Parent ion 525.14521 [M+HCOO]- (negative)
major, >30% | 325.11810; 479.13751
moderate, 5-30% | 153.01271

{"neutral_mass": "480.1467", "formula": "C24H24N4O5S", "fragments": "479.13751 C24H23N4O5S-, 153.01271 C6H5N2OS-", "neutral_losses": "CH2O2 (formic acid from the adduct) to 479.13751", "rdbe": "15", "class": "Organooxygen compounds / Ethers", "smiles": "COc1cc(Oc2ccnc3cc(OC)c(OC)cc23)ccc1NC(=O)NC(C)c1nccs1", "instrument": "Orbitrap ID-X", "collision_energy": "NCE 15"}
